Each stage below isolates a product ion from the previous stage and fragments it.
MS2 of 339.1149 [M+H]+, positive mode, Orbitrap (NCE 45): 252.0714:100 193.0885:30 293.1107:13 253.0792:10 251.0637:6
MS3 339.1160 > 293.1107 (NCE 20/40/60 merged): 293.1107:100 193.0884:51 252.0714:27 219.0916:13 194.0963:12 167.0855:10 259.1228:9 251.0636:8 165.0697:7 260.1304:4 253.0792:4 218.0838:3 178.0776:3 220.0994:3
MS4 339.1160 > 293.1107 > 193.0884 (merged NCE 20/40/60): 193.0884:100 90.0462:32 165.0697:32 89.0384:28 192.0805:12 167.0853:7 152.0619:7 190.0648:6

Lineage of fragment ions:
C19H19N2O2S+ -(CH2O2)-> C18H17N2S+
Question: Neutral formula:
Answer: C19H18N2O2S
Question: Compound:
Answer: 2-[(4,5-diphenyl-1H-imidazol-2-yl)sulfanyl]butanoic acid
Question: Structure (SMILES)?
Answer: CCC(Sc1nc(-c2ccccc2)c(-c2ccccc2)[nH]1)C(=O)O
